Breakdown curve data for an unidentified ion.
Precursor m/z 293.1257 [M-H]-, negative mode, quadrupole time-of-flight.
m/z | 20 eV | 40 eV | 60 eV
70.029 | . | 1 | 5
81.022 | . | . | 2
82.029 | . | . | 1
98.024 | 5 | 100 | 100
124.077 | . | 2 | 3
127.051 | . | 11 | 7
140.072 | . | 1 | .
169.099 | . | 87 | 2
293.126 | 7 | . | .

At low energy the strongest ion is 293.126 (C13H17N4O4-), but at high energy 98.024 (C4H4NO2-) outgrows it.
Product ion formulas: 169.099 C8H13N2O2-, 127.051 C5H7N2O2-, 98.024 C4H4NO2-
Formula: C13H18N4O4
Any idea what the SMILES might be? CC(C)N1CC(C(=O)Nc2ccn(CC(=O)O)n2)CC1=O
